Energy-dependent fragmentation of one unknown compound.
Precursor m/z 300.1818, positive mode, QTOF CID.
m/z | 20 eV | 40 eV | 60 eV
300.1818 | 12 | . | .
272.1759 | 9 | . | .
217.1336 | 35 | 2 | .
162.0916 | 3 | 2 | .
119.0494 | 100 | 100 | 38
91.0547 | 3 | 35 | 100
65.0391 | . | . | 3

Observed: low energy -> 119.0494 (C8H7O+) base peak; high energy -> 91.0547 (C7H7+) base peak.
Q: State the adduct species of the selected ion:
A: [M+H]+
Q: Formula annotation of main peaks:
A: 217.1336 C13H17N2O+; 119.0494 C8H7O+; 91.0547 C7H7+
Q: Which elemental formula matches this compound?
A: C16H21N5O
Q: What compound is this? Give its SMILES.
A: Cc1ccc(C(=O)N2CCN(Cc3cnnn3C)CC2)cc1
